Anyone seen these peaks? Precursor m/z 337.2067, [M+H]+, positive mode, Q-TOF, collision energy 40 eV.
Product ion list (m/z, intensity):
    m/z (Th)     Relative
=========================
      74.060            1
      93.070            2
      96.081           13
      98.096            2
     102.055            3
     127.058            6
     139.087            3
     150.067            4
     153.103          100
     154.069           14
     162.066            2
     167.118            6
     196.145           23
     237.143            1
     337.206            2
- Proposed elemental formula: C17H28N4OS
- Proposed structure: C1(=O)NCCCN1C1CCN(Cc2ncc(C(C)(C)C)s2)CC1
